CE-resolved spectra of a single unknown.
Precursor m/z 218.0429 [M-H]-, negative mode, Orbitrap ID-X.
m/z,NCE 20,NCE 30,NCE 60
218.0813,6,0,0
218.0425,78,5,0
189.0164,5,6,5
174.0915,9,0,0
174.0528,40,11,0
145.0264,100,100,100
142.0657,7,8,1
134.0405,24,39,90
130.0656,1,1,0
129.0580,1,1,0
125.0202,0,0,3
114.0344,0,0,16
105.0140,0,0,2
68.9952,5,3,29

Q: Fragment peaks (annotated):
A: 174.0528 C8H7F3N-, 145.0264 C7H4F3-, 134.0405 C8H5FN-, 114.0344 C8H4N-, 68.9952 CF3-
Q: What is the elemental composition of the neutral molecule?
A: C9H8F3NO2
Q: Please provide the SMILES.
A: O=C(O)CNc1ccccc1C(F)(F)F
